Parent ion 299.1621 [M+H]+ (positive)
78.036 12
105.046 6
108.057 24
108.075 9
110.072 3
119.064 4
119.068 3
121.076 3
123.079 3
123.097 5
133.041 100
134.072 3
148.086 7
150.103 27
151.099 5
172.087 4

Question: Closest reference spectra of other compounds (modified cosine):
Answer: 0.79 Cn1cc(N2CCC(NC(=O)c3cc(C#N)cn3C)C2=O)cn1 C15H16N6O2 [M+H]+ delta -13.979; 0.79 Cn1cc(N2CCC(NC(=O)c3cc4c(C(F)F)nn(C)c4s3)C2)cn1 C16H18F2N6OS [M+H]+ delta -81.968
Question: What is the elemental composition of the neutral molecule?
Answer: C15H18N6O
Question: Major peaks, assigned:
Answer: 172.087 C10H10N3+; 151.099 C7H11N4+; 150.103 C8H12N3+; 148.086 C8H10N3+; 133.041 C7H5N2O+; 108.057 C5H6N3+; 105.046 C6H5N2+; 78.036 C5H4N+
Question: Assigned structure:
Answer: Cn1cc(N2CCC(NC(=O)c3cc(C#N)cn3C)C2)cn1
Question: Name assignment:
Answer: 4-cyano-1-methyl-N-[1-(1-methyl-1H-pyrazol-4-yl)pyrrolidin-3-yl]-1H-pyrrole-2-carboxamide
Question: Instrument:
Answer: Bruker timsTOF Pro 2
Question: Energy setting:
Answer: 40 eV
Question: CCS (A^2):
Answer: 178.8
